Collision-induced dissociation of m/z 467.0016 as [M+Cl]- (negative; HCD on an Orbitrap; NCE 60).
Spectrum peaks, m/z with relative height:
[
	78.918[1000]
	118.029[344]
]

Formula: C19H17BrN2O5
Diagnostic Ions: 78.918 = bromide
Groups: amide; methoxy; carbamate; benzene ring; aryl bromide
Smiles: COC(=O)N1CCc2ccc(Br)cc2C1C(=O)Nc1ccc2c(c1)OCO2
